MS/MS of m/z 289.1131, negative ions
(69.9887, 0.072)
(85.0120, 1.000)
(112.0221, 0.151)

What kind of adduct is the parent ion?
[M-H]-
What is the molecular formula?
C14H18N4OS
Major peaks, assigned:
112.0221 C5H6NS-
Proposed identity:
4-ethyl-N-({5H,6H,7H,8H-imidazo[1,2-a]pyridin-6-yl}methyl)-1,3-thiazole-5-carboxamide
Canonical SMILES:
CCc1ncsc1C(=O)NCC1CCc2nccn2C1
Instrument:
Bruker timsTOF Pro 2
Energy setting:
40 eV
Collision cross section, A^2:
171.5
